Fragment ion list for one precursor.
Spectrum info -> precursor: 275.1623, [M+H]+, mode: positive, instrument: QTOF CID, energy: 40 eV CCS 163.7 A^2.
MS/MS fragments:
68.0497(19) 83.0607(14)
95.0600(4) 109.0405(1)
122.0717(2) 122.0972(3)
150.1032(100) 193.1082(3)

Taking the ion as [M+H]+, the neutral mass is 275.1623 - 1.0073 = 274.1550 Da.
Mass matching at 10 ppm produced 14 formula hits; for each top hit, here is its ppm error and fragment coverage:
C10H19FN6O2 -1.2 ppm, 98%
C13H18N6O +3.0 ppm, 100%
C11H23N4O2P -3.1 ppm, 98%
C12H22N2O5 +7.8 ppm, 99%
C10H22N6OS -9.3 ppm, 98%
Going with C13H18N6O here - most fragments fit it, +3.0 ppm off, RDBE 8.
Diagnostic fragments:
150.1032 C8H12N3+, loss of C5H7N3O
95.0600 C5H7N2+, loss of C8H12N4O
83.0607 C4H7N2+, loss of C9H12N4O
68.0497 C4H6N+, loss of C9H13N5O
Possible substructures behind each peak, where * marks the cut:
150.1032 *C1CCCn2nc(CC)nc21
The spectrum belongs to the C13H18N6O compound CCc1nc2n(n1)CCCC2Nc1nc(C2CC2)no1.
